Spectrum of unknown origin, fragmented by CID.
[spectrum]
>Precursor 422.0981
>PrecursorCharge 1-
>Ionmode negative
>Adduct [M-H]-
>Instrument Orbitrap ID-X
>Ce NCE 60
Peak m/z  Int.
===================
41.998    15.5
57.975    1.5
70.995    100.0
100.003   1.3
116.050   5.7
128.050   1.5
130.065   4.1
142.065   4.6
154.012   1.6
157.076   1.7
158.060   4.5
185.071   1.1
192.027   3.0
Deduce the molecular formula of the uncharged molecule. C22H18FN3O3S
Does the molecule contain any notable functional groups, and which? carboxylic acid, amide, benzene ring, indole, thiazole, aryl fluoride
In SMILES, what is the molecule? c1(C(=O)NC(Cc2c[nH]c3ccccc23)C(=O)O)sc(-c2ccccc2F)nc1C
